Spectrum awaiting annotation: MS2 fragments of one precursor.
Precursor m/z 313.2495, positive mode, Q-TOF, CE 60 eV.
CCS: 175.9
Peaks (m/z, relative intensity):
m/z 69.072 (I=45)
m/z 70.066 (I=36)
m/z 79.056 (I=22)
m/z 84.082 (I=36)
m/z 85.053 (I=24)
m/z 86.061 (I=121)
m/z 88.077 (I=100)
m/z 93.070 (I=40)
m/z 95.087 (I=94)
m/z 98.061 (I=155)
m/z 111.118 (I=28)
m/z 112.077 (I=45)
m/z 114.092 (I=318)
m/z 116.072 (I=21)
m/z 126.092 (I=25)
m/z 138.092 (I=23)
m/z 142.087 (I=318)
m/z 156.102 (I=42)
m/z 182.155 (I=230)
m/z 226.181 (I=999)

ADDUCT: [M+H]+
FORMULA: C17H32N2O3
SMILES: CC1(C)CCCCC1C(=O)N(CCO)CCN1CCOCC1
NAME: N-(2-hydroxyethyl)-2,2-dimethyl-N-[2-(morpholin-4-yl)ethyl]cyclohexane-1-carboxamide
